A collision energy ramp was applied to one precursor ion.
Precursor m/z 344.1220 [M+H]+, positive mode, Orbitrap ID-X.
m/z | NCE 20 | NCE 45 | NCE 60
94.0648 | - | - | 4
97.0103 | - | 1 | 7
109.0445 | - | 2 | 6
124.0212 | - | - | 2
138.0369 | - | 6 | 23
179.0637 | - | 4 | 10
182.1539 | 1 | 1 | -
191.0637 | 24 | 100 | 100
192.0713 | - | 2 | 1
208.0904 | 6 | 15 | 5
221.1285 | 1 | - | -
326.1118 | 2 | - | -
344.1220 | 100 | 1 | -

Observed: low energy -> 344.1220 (C18H19FN3OS+) base peak; high energy -> 191.0637 (C10H11N2S+) base peak.
Question: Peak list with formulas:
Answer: 208.0904 C10H14N3S+; 191.0637 C10H11N2S+
Question: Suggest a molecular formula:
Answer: C18H18FN3OS
Question: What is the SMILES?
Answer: Cn1cc(-c2cccs2)nc1CCNC(=O)Cc1ccc(F)cc1
